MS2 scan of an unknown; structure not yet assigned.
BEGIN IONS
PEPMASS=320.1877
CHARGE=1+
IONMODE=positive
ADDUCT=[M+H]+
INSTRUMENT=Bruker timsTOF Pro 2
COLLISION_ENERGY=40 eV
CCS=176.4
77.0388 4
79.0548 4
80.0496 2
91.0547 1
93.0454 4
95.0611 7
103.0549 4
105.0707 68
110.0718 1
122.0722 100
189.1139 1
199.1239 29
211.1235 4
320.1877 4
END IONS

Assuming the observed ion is [M+H]+, M is 320.1877 - 1.0073 = 319.1804 Da.
With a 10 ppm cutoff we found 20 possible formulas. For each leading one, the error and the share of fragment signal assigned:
C16H22FN5O -1.3 ppm, 100%
C19H21N5 +2.3 ppm, 100%
C16H25N5S -8.3 ppm, 100%
Rather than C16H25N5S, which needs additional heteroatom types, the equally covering C19H21N5 is selected (+2.3 ppm, RDBE 12).
Fragment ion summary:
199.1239 C13H15N2+, loss of C6H7N3
122.0722 C6H8N3+, loss of C13H14N2
105.0707 C8H9+, loss of C11H13N5
95.0611 C5H7N2+, loss of C14H15N3
93.0454 C5H5N2+, loss of C14H17N3
Thus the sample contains 4-methyl-2-[1-(2-phenylethyl)-1H,4H,5H,6H,7H-imidazo[4,5-c]pyridin-5-yl]pyrimidine (C19H21N5), drawn as Cc1ccnc(N2CCc3c(ncn3CCc3ccccc3)C2)n1.
